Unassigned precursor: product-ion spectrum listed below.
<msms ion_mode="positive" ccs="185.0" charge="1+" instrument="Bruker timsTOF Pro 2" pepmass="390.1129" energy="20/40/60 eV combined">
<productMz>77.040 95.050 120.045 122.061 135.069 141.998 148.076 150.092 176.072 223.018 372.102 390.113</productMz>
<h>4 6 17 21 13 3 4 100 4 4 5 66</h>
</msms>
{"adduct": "[M+H]+", "neutral_losses": "H2O (water) to 372.102", "formula": "C18H19N3O5S", "smiles": "C1C(C(=O)NCc2nc(C(=O)O)cs2)CC(=O)N1c1ccccc1OCC", "name": "2-({[1-(2-ethoxyphenyl)-5-oxopyrrolidin-3-yl]formamido}methyl)-1,3-thiazole-4-carboxylic acid"}
